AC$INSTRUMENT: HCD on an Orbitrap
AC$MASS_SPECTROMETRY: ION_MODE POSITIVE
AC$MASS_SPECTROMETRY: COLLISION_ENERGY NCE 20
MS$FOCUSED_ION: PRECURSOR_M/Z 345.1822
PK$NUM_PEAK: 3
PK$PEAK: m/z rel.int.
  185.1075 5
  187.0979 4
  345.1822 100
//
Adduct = [M+H]+
Formula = C20H20N6
Precursor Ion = C20H21N6+
Smiles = n1c(C)cc(N2CC(n3c(C4CC4)nc4ccccc43)C2)n2nccc12
Name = 2-cyclopropyl-1-(1-{5-methylpyrazolo[1,5-a]pyrimidin-7-yl}azetidin-3-yl)-1H-1,3-benzodiazole
